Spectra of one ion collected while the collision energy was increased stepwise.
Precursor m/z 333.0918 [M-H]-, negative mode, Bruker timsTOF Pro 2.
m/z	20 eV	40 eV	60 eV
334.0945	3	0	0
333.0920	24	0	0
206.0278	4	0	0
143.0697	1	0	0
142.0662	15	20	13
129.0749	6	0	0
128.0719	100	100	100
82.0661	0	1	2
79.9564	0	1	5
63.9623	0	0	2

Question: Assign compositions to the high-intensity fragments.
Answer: 142.0662 C10H8N-, 128.0719 C6H10NO2-
Question: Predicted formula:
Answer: C16H18N2O4S
Question: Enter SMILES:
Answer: CC1(C(=O)O)CCCN1S(=O)(=O)Cc1cccc2cccnc12
